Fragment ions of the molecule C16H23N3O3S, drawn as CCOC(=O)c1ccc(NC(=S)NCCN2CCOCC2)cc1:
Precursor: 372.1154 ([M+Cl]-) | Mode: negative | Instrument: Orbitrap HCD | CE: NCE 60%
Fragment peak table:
164.0708 ... 100
136.0397 ... 14
135.0319 ... 54
92.0500 ... 6
91.0422 ... 10
